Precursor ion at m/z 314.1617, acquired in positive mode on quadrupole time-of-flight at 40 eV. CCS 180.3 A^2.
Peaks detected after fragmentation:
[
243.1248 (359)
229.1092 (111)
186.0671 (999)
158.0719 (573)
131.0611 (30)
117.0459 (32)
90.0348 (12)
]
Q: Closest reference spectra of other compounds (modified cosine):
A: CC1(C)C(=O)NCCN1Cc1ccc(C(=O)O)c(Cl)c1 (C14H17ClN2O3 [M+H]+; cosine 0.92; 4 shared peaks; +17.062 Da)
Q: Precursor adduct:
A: [M+H]+
Q: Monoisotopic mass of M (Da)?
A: 313.1539
Q: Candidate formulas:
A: C13H28FNO2S2 (-0.4 ppm), C16H19N5O2 (+1.8 ppm), C13H25F2NO3S (+6.7 ppm), C9H24N5O5P (+9.3 ppm); 28 CHNOPSFCl formulas within 10 ppm
Q: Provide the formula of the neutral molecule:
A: C16H19N5O2
Q: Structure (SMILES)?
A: CC1C(=O)N(C)CCN1C(=O)c1ccc(-c2ncn(C)n2)cc1
